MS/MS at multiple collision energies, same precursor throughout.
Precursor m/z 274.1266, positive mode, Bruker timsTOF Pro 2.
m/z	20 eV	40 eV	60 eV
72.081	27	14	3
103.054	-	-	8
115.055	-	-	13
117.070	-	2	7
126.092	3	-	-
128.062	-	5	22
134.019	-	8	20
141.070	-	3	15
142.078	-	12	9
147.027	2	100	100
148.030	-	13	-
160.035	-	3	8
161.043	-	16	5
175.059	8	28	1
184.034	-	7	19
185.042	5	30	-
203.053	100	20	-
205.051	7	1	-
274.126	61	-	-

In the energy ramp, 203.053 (C12H11OS+) starts as the base peak and 147.027 (C9H7S+) ends as it.
Adduct	[M+H-H2O]+
Formula	C16H21NO2S
Smiles	c1(CCCC(=O)NCC(C)(C)O)csc2ccccc12
